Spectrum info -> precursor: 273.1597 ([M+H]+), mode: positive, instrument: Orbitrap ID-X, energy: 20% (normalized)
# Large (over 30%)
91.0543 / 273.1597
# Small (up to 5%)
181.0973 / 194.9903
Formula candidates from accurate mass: C16H20N2O2 (-0.2 ppm), C13H24ClF3 (+2.1 ppm), C11H21ClN6 (+2.9 ppm), C13H21FN2O3 (-4.4 ppm); 9 CHNOPSFCl formulas within 5 ppm
Which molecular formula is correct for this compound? C16H20N2O2
What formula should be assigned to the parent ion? C16H21N2O2+
Which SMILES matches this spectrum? O=C1CC2(CCN(Cc3ccccc3)CC2)CC(=O)N1
Compound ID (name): 9-Benzyl-3,9-diazaspiro[5.5]undecane-2,4-dione
